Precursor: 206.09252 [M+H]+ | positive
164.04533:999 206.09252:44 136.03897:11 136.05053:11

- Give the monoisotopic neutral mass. 205.0851
- Best-fit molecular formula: C10H11N3O2
- Enter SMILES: CC(C)n1ncc2cc(C(=O)O)cnc21
- Which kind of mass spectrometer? Orbitrap ID-X
- Collision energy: 30% (normalized)
